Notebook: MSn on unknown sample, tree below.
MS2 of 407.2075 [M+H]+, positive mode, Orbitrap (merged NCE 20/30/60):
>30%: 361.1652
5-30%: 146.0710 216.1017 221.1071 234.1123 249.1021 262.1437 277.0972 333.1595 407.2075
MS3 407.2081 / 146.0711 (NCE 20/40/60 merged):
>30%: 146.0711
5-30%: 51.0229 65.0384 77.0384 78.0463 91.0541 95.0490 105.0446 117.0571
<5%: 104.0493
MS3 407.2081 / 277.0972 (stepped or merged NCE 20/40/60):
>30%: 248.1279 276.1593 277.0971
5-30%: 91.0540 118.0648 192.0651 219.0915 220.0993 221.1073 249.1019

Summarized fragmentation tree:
C23H27N4O3+, minus C15H19NO3 gives C8H8N3+
C23H27N4O3+, minus C6H14N2O gives C17H13N2O2+
formula: C23H26N4O3
smiles: CCOC(=O)C1=C(C)NC2=C(C(=O)CC(C)(C)C2)C1c1cn(-c2ccccc2)nn1
